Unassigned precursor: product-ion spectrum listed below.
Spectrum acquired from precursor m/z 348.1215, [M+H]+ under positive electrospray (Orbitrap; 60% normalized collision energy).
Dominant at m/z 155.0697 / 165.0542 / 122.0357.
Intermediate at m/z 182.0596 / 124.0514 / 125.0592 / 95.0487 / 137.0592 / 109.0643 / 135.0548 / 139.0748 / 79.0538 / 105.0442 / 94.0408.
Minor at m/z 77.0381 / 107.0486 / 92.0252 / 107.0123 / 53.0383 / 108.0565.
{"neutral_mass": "347.1158", "precursor_ion": "C21H18NO4+", "fragments": "182.0596 C12H8NO+; 165.0542 C9H9O3+; 125.0592 C7H9O2+; 124.0514 C7H8O2+; 122.0357 C7H6O2+", "diagnostic_ions": "77.0381 = phenyl", "formula": "C21H17NO4", "rdbe": "14", "groups": "amide; methoxy; benzene ring; furan", "smiles": "COc1cc(OC)cc(C(=O)Nc2ccc3c(c2)oc2ccccc23)c1"}
